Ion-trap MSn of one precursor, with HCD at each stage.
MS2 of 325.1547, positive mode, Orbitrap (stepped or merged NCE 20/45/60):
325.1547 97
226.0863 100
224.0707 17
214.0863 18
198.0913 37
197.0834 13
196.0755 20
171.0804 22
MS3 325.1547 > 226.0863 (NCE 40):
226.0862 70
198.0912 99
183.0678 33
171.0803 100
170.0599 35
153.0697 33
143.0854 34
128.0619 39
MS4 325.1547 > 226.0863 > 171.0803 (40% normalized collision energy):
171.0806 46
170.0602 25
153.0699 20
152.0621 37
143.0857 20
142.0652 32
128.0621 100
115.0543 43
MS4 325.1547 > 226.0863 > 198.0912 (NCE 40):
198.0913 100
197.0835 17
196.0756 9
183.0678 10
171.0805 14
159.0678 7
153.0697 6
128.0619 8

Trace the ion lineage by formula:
C19H21N2O3+ -(C5H9NO)-> C14H12NO2+ -(C2HNO)-> C12H11O+
C19H21N2O3+ -(C5H9NO)-> C14H12NO2+ -(CO)-> C13H12NO+
{"adduct": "[M+H]+", "formula": "C19H20N2O3", "smiles": "C(=O)(c1cncc(-c2ccc3c(c2)CCO3)c1)N1CCCC1CO"}
